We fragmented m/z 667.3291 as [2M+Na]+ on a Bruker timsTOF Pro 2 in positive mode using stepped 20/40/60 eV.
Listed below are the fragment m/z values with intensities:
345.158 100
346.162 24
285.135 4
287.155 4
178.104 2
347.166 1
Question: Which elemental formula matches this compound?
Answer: C17H23FN2O3
Question: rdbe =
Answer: 7
